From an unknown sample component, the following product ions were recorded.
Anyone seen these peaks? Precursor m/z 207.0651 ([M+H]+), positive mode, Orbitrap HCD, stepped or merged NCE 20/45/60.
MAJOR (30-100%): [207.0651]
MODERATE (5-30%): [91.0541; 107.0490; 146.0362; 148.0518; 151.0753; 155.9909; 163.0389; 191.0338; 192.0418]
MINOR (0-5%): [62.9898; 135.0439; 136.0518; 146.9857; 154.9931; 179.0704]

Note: [M+H]+ assumed; M = 207.0651 - 1.0073 = 206.0578 Da.
Mass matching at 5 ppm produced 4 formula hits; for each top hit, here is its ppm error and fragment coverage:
C11H10O4 -0.4 ppm, 85%
C9H12F2OS +0.6 ppm, 49%
C5H11N4O3P +4.6 ppm, 38%
Unlike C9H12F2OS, C11H10O4 can explain m/z 146.0362, namely as C9H6O2+.
Formula C11H10O4 matches the most product ion signal (-0.4 ppm, 7 rings plus double bonds).
Fragment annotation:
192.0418 C10H8O4+, loss of a methyl radical (CH3)
191.0338 C10H7O4+, loss of CH4
179.0704 C10H11O3+, loss of carbon monoxide (CO)
163.0389 C9H7O3+, loss of C2H4O
148.0518 C9H8O2+, loss of C2H3O2
146.0362 C9H6O2+, loss of C2H5O2
135.0439 C8H7O2+, loss of C3H4O2
Output: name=Scoparone; formula=C11H10O4; smiles=COc1cc2ccc(=O)oc2cc1OC
Structural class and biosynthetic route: Shikimates and Phenylpropanoids > Coumarins
